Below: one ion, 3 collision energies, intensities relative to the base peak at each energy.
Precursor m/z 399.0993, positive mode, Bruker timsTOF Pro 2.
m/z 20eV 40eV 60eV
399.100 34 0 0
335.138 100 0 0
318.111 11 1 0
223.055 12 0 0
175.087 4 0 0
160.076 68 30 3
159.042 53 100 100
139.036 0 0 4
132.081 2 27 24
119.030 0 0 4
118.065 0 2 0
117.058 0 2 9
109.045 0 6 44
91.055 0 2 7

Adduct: [M+H]+
Formula: C18H17F3N2O3S
Smiles: N1(CCNS(=O)(=O)Cc2ccccc2C(F)(F)F)C(=O)Cc2ccccc21
